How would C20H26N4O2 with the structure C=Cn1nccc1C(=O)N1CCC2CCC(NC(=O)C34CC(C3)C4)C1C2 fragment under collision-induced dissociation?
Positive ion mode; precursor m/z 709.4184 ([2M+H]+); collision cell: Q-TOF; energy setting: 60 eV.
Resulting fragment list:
# ProductMz	RA	annotation
107.083	14
123.054	20	C6H7N2O+
355.214	100	C20H27N4O2+
CCS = 276.8
